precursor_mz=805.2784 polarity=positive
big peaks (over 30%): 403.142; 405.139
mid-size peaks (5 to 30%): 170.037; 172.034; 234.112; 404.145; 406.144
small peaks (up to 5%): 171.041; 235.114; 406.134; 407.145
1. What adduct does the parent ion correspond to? [2M+H]+
2. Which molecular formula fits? C21H23ClN2O4
3. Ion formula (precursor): C42H47Cl2N4O8+
4. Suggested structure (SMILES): COc1ccc(CCNC(=O)C2CC(=O)N(c3cc(Cl)ccc3OC)C2)cc1
5. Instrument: Bruker timsTOF Pro 2
6. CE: 40 eV
7. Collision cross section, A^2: 275.1
